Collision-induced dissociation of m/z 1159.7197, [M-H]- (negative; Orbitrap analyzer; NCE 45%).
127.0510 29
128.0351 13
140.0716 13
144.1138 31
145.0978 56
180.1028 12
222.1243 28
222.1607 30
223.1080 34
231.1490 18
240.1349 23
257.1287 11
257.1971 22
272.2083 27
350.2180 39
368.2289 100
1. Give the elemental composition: C55H96N14O13
2. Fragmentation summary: 257.1287 C15H17N2O2-; 240.1349 C11H18N3O3-; 145.0978 C6H13N2O2-; 144.1138 C6H14N3O-
3. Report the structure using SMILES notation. CCC(C)C(NC(=O)C(CCC(=O)O)NC(=O)C(NC(=O)C(CCC(N)=O)NC(=O)C(N)CCCCN)C(C)CC)C(=O)NC(CCCCN)C(=O)NC(CCCCN)C(=O)NC(Cc1ccccc1)C(=O)NC(CCCCN)C(=O)O
4. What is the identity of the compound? Gap19
